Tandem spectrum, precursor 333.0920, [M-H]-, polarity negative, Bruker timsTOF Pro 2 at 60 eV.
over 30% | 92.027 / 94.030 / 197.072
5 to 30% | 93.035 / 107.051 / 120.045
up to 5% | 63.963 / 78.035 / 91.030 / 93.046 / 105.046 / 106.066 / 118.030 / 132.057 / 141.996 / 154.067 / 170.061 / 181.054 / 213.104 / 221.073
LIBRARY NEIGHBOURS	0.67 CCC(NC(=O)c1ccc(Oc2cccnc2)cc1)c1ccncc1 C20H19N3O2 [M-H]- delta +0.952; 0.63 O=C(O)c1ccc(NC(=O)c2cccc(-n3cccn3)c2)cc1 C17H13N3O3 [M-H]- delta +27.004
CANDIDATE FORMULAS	C16H18N2O4S (+1.6 ppm), C9H15F5N6S (-1.9 ppm), C9H21ClFN4O4P (+5.9 ppm), C16H19ClN4S (-7.8 ppm); 87 CHNOPSFCl formulas within 10 ppm
FORMULA	C16H18N2O4S
FRAGMENTS	120.045 C7H6NO-; 107.051 C7H7O-; 92.027 C6H4O-
SMILES	COc1cccc(CNC(=O)C(C)S(=O)(=O)c2ccccn2)c1
NAME	N-[(3-methoxyphenyl)methyl]-2-(pyridine-2-sulfonyl)propanamide
